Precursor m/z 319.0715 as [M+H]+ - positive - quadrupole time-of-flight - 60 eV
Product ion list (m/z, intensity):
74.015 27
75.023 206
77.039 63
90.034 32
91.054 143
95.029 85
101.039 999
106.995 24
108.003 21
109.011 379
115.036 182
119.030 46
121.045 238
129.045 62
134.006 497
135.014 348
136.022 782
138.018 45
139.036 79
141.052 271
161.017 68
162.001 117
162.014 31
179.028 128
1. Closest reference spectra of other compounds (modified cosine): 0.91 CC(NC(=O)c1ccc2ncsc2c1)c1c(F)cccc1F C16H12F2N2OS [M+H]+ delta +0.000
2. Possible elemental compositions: C16H12F2N2OS (+1.2 ppm), C13H13F3N2O2S (-2.4 ppm), C12H11N6O3P (+3.8 ppm), C10H15ClN6O2S (-7.4 ppm); 82 CHNOPSFCl formulas within 10 ppm
3. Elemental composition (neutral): C16H12F2N2OS
4. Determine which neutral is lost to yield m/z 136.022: C9H7F2NO
5. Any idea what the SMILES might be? CC(NC(=O)c1ccc2ncsc2c1)c1cccc(F)c1F
